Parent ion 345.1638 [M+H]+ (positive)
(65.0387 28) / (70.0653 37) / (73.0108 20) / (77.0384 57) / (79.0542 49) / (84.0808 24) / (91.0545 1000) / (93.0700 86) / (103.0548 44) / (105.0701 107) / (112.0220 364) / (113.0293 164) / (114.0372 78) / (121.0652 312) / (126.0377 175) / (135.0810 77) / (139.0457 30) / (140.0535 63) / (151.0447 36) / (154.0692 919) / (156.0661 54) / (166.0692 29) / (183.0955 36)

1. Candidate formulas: C19H24N2O2S (+2.0 ppm), C15H24N2O7 (-5.3 ppm), C11H20F4N6O2 (-5.4 ppm), C12H21FN8OS (+6.4 ppm), C20H25O3P (+7.0 ppm); 64 CHNOPSFCl formulas within 10 ppm
2. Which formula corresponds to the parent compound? C19H24N2O2S
3. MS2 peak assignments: 154.0692 C8H12NS+; 112.0220 C5H6NS+; 91.0545 C7H7+
4. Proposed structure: COc1ccccc1CCC(=O)N1CCCC(c2nc(C)cs2)C1
5. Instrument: Bruker timsTOF Pro 2
6. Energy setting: 60 eV
7. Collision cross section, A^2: 172.1
